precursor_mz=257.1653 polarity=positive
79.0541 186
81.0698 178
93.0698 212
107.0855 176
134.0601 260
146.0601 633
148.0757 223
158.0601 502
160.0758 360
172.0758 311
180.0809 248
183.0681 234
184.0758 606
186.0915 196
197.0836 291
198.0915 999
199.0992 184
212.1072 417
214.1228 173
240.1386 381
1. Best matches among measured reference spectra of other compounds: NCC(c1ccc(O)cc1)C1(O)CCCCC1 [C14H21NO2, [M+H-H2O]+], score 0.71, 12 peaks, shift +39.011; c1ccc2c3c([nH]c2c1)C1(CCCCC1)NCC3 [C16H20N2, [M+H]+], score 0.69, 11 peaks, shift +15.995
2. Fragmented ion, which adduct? [M+H]+
3. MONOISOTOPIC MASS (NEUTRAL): 256.1576
4. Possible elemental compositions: C16H20N2O (+1.8 ppm), C6H18F2N8O (+3.4 ppm), C14H25O2P (-4.7 ppm); 5 CHNOPSFCl formulas within 5 ppm
5. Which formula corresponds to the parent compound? C16H20N2O
6. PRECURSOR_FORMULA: C16H21N2O+
7. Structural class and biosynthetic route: Alkaloids; Pseudoalkaloids; Terpenoid alkaloids
8. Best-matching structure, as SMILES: CC1=CC2Cc3[nH]c(=O)ccc3C3(C1)NCCCC23
9. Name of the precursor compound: huperzine b
10. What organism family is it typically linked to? Lycopodiaceae
11. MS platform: Orbitrap ID-X
12. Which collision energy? NCE 60
